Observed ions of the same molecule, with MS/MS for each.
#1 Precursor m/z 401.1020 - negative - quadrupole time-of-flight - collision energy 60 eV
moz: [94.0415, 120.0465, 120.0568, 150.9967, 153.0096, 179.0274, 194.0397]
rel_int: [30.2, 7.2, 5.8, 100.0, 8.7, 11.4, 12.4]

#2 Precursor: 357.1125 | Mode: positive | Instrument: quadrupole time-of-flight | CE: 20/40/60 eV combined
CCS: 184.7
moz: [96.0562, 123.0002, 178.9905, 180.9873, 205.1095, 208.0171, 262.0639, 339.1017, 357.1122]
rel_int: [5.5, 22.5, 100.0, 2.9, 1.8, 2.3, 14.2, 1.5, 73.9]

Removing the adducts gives 356.1038 from 401.1020 as [M+HCOO]-; 356.1052 from 357.1125 as [M+H]+.
formula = C18H17ClN4O2
fragments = from the [M+H]+ precursor, 262.0639 C14H13ClNO2+; 178.9905 C9H4ClO2+; 123.0002 C7H4Cl+; 96.0562 C4H6N3+
smiles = O=C(c1cc2cc(Cl)ccc2o1)N1CCC(Nc2cccnn2)CC1
name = N-[1-(5-chloro-1-benzofuran-2-carbonyl)piperidin-4-yl]pyridazin-3-amine
